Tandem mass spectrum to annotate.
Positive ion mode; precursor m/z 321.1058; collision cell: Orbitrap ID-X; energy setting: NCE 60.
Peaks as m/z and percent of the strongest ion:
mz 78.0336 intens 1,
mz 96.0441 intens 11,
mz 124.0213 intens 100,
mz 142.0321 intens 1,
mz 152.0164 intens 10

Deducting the [M+H]+ adduct from the precursor gives 321.1058 - 1.0073 = 320.0985 Da.
33 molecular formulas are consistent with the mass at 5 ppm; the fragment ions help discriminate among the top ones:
C19H16N2OS +0.6 ppm, 100%
C9H14F2N8OS +1.8 ppm, 100%
C11H20N4O3S2 +2.6 ppm, 100%
C16H17FN2O2S -3.0 ppm, 100%
Although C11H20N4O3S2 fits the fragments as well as C19H16N2OS does, the formula is C19H16N2OS (+0.6 ppm, RDBE 13).
Sub-formulas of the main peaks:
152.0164 C7H6NOS+, loss of C12H11N
124.0213 C6H6NS+, loss of C13H11NO
Annotated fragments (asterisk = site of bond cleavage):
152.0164 *C(=O)CSc1ccccn1
124.0213 *CSc1ccccn1
Output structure O=C(CSc1ccccn1)N(c1ccccc1)c1ccccc1, formula C19H16N2OS.
